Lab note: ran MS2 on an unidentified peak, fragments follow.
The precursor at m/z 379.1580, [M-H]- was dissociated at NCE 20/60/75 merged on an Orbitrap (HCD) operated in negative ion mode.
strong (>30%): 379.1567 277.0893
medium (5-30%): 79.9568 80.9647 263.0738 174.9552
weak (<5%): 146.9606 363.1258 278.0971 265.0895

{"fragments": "277.0893 C15H17O3S-; 80.9647 HO3S-; 79.9568 O3S-", "formula": "C20H28O5S", "class": "Prenol lipids / Diterpenoids", "name": "Ecabet", "smiles": "CC(C)c1cc2c(cc1S(=O)(=O)O)C1(C)CCCC(C)(C(=O)O)C1CC2"}
